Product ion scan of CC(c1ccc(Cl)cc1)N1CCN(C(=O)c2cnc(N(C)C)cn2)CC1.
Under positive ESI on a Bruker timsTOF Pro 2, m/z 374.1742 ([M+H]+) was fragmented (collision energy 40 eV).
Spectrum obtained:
strong (>30%): 150.067 [C7H8N3O+] 139.031 [C8H8Cl+]
medium (5-30%): 95.061 [C5H7N2+] 103.055 [C8H7+] 122.072 [C6H8N3+]
weak (<5%): 80.037 [C4H4N2+] 77.039 [C6H5+] 193.110 236.150 [C11H18N5O+]
CCS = 197.1
